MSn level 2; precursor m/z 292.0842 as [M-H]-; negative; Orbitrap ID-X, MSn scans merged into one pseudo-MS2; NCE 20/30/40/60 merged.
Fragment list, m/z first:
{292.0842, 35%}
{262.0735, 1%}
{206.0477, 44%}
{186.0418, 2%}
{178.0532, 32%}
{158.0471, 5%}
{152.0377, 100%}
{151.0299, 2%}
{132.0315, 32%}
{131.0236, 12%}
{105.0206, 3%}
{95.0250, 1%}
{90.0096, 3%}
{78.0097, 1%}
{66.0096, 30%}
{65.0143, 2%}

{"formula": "C12H12FN5O3", "smiles": "C#CC1(CO)OC(n2cnc3c(N)nc(F)nc32)CC1O", "name": "Islatravir"}
